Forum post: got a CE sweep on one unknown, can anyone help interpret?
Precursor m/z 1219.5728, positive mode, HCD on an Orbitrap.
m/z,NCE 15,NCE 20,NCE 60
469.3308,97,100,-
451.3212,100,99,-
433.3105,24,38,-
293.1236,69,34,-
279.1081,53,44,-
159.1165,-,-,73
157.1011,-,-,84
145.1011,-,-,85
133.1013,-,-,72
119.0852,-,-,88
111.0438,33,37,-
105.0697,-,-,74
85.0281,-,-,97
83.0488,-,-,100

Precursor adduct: [M+H-H2O]+. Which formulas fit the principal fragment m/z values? 293.1236 C12H21O8+, 279.1081 C11H19O8+, 111.0438 C6H7O2+, 85.0281 C4H5O2+, 83.0488 C5H7O+. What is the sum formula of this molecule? C58H92O28. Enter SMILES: CC1OC(OC2C(O)COC(OC3C(C)OC(OC4C(OC(=O)C56CCC(C)(C)CC5C5=CCC7C8(C)CC(O)C(OC9OC(C(=O)O)C(O)C(O)C9O)C(C)(CO)C8C(O)CC7(C)C5(C)CC6)OCC(O)C4O)C(O)C3O)C2O)C(O)C(O)C1O. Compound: Butyroside C.
